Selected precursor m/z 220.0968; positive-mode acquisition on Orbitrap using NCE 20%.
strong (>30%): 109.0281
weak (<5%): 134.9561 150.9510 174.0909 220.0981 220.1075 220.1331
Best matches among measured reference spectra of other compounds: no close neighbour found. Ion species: [M+H-H2O]+. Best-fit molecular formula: C12H15NO4. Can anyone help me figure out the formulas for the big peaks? 109.0281 C6H5O2+. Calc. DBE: 6. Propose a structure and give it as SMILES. Cc1ccoc1C(=O)NC1CCC(C(=O)O)C1.
